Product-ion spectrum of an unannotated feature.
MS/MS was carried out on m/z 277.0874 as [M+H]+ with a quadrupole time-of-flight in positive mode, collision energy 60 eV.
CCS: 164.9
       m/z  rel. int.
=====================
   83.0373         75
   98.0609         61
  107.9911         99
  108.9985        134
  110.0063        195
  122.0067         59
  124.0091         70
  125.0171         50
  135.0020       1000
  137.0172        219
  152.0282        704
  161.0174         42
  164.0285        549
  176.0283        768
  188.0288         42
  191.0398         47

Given [M+H]+, one obtains M = 277.0874 - 1.0073 = 276.0801 Da.
38 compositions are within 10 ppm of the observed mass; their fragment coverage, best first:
C11H12N6OS +2.9 ppm, 94%
C9H17N4O2PS -3.1 ppm, 77%
C8H13FN6O2S -1.3 ppm, 73%
Looks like C11H12N6OS is the answer: fragments fit, +2.9 ppm, RDBE 9.
Diagnostic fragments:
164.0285 C7H6N3S+, loss of C4H7N3O
152.0282 C6H6N3S+, loss of C5H7N3O
137.0172 C6H5N2S+, loss of C5H8N4O
135.0020 C6H3N2S+, loss of C5H10N4O
Matched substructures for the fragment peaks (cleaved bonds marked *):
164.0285 *CNc1ncnc2sccc12
152.0282 *Nc1ncnc2sccc12
137.0172 *c1ncnc2sccc12
135.0020 *c1ncnc2sccc12
Record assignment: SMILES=COCc1nnc(CNc2ncnc3sccc23)[nH]1; formula=C11H12N6OS
